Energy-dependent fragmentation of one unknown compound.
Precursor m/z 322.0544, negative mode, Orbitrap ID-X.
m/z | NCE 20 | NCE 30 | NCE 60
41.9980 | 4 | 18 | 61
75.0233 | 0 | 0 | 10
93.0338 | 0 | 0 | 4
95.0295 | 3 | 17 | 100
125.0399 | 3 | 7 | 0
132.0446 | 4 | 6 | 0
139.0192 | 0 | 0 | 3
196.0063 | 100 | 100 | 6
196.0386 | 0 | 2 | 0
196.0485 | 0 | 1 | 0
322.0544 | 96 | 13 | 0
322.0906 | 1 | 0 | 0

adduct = [M-H]-
fragments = 41.9980 CNO-
formula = C15H14FNO4S
smiles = Cc1ccc(S(=O)(=O)NC(=O)OCc2ccccc2F)cc1
